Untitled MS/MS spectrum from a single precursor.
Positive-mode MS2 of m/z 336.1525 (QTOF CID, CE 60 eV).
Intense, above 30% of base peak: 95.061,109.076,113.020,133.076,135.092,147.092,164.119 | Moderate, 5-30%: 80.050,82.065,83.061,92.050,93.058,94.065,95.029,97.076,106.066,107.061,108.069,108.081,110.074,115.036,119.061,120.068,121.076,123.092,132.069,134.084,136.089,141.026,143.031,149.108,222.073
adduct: [M+H]+
fragments: 135.092 C8H11N2+, 133.076 C8H9N2+, 109.076 C6H9N2+
formula: C17H19F2N3O2
smiles: Cc1cc(C2CCCN(C(=O)COc3ccc(F)c(F)c3)C2)[nH]n1
